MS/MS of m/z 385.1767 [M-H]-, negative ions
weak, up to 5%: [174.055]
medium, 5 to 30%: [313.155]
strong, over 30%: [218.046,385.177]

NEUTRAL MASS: 386.1842
FORMULA: C21H26N2O5
SMILES: CC(OC(=O)c1cccc(N2C(=O)CCC2=O)c1)C(=O)NCC1CCCCC1
NAME: 1-[(cyclohexylmethyl)carbamoyl]ethyl 3-(2,5-dioxopyrrolidin-1-yl)benzoate
INSTRUMENT: Bruker timsTOF Pro 2
COLLISION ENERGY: 20 eV
CCS: 192.5
